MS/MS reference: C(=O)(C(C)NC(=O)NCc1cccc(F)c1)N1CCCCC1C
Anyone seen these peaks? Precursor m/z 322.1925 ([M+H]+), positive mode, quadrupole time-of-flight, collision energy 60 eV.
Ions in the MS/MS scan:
mz,intensity,formula
70.030,12,C3H4NO+
83.084,6,C6H11+
98.097,13,C6H12N+
100.112,100,C6H14N+
109.045,33,C7H6F+
115.052,6,C4H7N2O2+
124.089,4,
126.127,7,C8H16N+
Collision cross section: 178.2
